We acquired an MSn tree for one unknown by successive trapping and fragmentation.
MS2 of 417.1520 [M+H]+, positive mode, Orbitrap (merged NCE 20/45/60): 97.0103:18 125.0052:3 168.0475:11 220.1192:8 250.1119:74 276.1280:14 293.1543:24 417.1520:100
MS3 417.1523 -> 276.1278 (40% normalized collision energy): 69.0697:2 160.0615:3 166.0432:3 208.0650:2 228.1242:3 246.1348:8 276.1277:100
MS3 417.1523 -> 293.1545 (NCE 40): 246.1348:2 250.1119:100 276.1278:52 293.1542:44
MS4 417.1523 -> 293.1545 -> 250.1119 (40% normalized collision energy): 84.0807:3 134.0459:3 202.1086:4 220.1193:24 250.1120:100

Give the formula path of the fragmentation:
C19H25N6OS2+ -(C6H7NOS)-> C13H18N5S+
C19H25N6OS2+ -(C6H4OS)-> C13H21N6S+ -(C2H5N)-> C11H16N5S+
- Based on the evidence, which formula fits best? C19H24N6OS2
- Tentative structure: CSc1nc(N2CCCCC2)c2cnn(CCNC(=O)Cc3cccs3)c2n1
